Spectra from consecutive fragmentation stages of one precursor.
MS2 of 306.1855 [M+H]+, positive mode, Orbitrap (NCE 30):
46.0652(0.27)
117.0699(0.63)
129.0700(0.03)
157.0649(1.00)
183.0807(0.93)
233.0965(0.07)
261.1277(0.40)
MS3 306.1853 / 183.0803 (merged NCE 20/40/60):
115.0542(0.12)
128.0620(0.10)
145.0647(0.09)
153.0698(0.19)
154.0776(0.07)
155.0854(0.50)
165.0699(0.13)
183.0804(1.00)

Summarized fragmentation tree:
C21H24NO+, minus C8H13N gives C13H11O+
Formula: C21H23NO
Name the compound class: Naphthalenes
Resolved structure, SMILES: CN(C)C(CCOc1cccc2ccccc12)c1ccccc1
Proper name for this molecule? Dapoxetine
